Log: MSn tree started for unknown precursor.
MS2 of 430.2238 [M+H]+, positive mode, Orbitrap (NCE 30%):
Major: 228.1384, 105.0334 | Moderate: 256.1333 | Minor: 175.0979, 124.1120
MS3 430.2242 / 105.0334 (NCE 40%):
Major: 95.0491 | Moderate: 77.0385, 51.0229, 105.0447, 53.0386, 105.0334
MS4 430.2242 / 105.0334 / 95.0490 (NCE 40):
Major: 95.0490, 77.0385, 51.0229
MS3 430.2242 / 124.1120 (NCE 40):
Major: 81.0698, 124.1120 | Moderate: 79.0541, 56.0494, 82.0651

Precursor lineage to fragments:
C25H28N5O2+, minus C18H23N5O gives C7H5O+
C25H28N5O2+, minus C17H14N4O2 gives C8H14N+
Q: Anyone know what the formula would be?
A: C25H27N5O2
Q: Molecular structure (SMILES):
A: c1(C(=O)N2C(C(=O)Nc3cccc(-c4nncn4C)c3)CC3CCCCC32)ccccc1
